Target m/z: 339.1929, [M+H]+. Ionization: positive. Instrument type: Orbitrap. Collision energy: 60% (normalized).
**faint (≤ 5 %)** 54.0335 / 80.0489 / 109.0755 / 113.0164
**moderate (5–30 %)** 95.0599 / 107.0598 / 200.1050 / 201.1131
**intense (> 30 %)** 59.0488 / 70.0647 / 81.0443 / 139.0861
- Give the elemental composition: C18H22N6O
- Does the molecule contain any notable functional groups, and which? methoxy; aniline nitrogen; pyridine; pyrazole; pyrimidine
- Structure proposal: COCCn1cc(CNc2nc(-c3cccnc3)nc(C)c2C)cn1
